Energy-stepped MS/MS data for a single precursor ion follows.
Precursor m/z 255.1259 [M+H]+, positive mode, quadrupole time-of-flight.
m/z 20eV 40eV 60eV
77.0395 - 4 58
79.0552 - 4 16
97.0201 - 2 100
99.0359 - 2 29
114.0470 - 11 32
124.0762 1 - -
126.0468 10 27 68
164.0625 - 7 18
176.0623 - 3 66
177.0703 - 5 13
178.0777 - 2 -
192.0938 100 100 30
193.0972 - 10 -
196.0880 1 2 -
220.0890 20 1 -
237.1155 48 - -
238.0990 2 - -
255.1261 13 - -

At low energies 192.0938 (C10H11FN3+) dominates the spectrum; 97.0201 (C4H2FN2+) does so at high energies.
What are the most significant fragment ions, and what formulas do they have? 237.1155 C11H14FN4O+, 220.0890 C11H11FN3O+, 192.0938 C10H11FN3+, 176.0623 C9H7FN3+, 164.0625 C8H7FN3+, 126.0468 C5H5FN3+, 114.0470 C4H5FN3+, 99.0359 C4H4FN2+. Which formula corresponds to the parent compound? C11H15FN4O2. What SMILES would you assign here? NC(=O)CC1(O)CCCN(c2ncc(F)cn2)C1.
